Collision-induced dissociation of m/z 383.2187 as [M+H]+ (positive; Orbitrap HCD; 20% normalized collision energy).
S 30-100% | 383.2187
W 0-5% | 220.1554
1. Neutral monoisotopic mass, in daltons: 382.2117
2. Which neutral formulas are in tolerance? C20H26N6O2 (-0.8 ppm), C11H28FN10O2P (-1.1 ppm), C25H28F2O (+1.6 ppm), C17H35FN2O2S2 (-2.6 ppm); 32 CHNOPSFCl formulas within 5 ppm
3. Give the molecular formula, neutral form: C20H26N6O2
4. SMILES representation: COc1cccc(CNC(=O)N2CCN(C3=CC4=NC(C)CN4C=N3)CC2)c1
5. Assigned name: N-[(3-METHOXYPHENYL)METHYL]-4-{2-METHYL-2H,3H-IMIDAZO[1,2-C]PYRIMIDIN-7-YL}PIPERAZINE-1-CARBOXAMIDE
